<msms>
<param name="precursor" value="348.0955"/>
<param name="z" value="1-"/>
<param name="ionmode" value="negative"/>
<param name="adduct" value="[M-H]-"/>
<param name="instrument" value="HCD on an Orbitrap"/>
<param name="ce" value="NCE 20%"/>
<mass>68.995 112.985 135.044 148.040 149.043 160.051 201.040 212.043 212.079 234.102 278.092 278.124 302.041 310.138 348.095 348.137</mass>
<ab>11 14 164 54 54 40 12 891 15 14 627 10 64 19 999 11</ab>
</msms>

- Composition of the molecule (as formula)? C17H14F3N3O2
- Annotated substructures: amide, alcohol, benzene ring, pyridine, trifluoromethyl
- What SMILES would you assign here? Cc1cccc(C(=O)N2N=C(c3ccncc3)CC2(O)C(F)(F)F)c1
